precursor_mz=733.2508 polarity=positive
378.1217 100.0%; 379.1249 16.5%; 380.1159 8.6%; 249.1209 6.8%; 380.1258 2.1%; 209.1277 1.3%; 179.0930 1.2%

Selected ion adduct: [2M+Na]+
Monoisotopic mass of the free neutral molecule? 355.1299
Which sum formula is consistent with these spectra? C16H22ClN3O4
Formula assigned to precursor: C32H44Cl2N6NaO8+
Annotate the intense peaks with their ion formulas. 249.1209 C11H18N2NaO3+
Structure, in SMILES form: COC1CCCCN(CC(=O)NCCOc2ncccc2Cl)C1=O
Which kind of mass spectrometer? Bruker timsTOF Pro 2
Collision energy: 60 eV
Collision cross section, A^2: 257.9
